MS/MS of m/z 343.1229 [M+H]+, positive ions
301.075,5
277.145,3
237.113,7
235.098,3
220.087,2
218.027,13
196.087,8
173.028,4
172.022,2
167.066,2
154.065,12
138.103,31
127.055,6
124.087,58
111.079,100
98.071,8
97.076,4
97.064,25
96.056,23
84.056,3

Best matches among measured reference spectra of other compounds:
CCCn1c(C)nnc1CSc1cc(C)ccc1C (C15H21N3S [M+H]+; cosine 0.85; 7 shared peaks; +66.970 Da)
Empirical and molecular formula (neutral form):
C17H18N4O2S
Top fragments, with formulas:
138.103 C7H12N3+; 124.087 C6H10N3+; 96.056 C4H6N3+
How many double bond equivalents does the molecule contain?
11
Structural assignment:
CCCn1c(C)nnc1CN1c2cccc3cccc(c23)S1(=O)=O
Instrument:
Bruker timsTOF Pro 2
CE:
40 eV
CCS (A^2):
177.1
